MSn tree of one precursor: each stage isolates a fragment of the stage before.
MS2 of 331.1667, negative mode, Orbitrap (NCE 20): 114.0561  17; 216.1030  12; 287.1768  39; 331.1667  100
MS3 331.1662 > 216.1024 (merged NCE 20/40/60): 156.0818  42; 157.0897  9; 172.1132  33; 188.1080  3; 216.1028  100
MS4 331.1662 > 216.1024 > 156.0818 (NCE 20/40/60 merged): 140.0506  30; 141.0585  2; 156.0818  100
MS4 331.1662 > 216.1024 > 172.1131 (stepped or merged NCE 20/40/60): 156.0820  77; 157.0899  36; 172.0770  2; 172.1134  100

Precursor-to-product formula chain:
C18H23N2O4- -(C5H9NO2)-> C13H14NO2- -(C2H4O2)-> C11H10N-
C18H23N2O4- -(C5H9NO2)-> C13H14NO2- -(CO2)-> C12H14N-
Ion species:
[M-H]-
Based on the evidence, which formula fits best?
C18H24N2O4
Report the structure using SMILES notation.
CC(C)(C)c1ccc(C(=O)NCC(=O)NC(C(=O)O)C2CC2)cc1
